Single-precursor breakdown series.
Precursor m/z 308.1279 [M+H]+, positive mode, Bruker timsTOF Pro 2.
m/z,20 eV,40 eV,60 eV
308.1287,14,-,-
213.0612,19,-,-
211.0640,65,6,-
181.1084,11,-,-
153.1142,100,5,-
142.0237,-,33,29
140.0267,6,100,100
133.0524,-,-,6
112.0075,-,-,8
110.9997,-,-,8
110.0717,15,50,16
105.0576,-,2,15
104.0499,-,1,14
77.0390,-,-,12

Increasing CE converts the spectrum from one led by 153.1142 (C7H13N4+) to one led by 140.0267 (C7H7ClN+).
{"fragments": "211.0640 C10H12ClN2O+; 181.1084 C8H13N4O+; 153.1142 C7H13N4+; 140.0267 C7H7ClN+; 110.0717 C5H8N3+; 105.0576 C7H7N+; 104.0499 C7H6N+; 77.0390 C6H5+", "formula": "C14H18ClN5O", "smiles": "Cc1nnc(CN(C)CC(=O)Nc2ccc(Cl)cc2)n1C", "name": "N-(4-chlorophenyl)-2-{[(4,5-dimethyl-4H-1,2,4-triazol-3-yl)methyl](methyl)amino}acetamide"}
